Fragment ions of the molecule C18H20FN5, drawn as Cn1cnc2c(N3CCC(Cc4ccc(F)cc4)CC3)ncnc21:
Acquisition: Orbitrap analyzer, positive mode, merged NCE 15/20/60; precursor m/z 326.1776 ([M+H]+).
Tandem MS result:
[108.055,0.023] [109.045,0.308] [133.051,0.068] [134.058,0.054] [135.066,0.096] [148.074,0.036] [150.077,0.078] [161.082,0.024] [162.077,0.490] [163.085,0.064] [174.077,0.080] [176.093,0.089] [188.093,0.051] [202.109,0.062] [216.125,0.020] [326.178,1.000]
